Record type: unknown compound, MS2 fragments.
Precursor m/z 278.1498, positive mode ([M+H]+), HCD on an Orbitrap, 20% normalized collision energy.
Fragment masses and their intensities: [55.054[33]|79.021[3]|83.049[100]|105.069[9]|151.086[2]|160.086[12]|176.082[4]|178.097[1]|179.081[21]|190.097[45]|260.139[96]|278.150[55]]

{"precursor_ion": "C14H20N3O3+", "neutral_losses": "H2O (water) to 260.139", "formula": "C14H19N3O3", "rdbe": "7", "groups": "carboxylic acid, amide, secondary amine, pyridine", "name": "2-{[(5,6,7,8-tetrahydro-1,7-naphthyridin-2-yl)formamido]methyl}butanoic acid", "smiles": "CCC(CNC(=O)c1ccc2c(n1)CNCC2)C(=O)O"}
